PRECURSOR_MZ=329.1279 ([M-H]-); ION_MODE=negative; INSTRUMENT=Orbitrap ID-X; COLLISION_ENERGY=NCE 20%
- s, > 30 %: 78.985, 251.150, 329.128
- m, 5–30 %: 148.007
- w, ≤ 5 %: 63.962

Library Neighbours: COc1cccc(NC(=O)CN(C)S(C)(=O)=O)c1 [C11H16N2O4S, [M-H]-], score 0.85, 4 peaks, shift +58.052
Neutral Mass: 330.1362
Formula: C13H22N4O4S
Smiles: CN(CC(=O)Nc1cnn(CC2CCOCC2)c1)S(C)(=O)=O
